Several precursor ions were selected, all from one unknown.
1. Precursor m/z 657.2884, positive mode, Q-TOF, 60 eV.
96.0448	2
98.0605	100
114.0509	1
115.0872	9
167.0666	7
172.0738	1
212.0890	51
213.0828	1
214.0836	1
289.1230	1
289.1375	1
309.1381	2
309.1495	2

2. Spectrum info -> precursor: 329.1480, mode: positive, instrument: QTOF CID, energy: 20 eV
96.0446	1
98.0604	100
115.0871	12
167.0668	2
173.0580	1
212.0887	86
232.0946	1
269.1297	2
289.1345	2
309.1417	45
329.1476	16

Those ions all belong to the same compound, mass 328.1406 from 657.2884 as [2M+H]+; 328.1407 from 329.1480 as [M+H]+.
FORMULA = C16H19F3N2O2
FRAGMENTS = from the [2M+H]+ precursor, 167.0666 C10H9F2+; 115.0872 C5H11N2O+; 98.0605 C5H8NO+
SMILES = CC(CC(=O)NC1CC(=O)N(C)C1)c1ccc(C(F)(F)F)cc1
